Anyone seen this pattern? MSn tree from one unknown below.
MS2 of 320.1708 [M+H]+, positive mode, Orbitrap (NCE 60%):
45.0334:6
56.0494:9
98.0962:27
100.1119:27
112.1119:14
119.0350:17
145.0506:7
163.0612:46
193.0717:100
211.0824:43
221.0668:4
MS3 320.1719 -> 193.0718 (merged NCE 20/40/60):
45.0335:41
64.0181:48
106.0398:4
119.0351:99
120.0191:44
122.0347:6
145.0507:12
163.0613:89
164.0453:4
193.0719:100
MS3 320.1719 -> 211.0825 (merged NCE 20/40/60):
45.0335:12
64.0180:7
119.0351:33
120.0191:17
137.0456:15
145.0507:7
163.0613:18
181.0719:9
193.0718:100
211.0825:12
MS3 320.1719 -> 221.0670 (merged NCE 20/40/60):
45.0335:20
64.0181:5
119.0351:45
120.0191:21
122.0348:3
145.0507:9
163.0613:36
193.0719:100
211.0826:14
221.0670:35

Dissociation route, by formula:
C15H22N5O3+ -(C7H13NO)-> C8H9N4O2+
C15H22N5O3+ -(C6H13N)-> C9H9N4O3+
- Which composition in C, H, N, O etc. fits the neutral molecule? C15H21N5O3
- Identify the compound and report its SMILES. CC1CCN(C(=O)Cn2cnc3c(cnn3CCO)c2=O)CC1
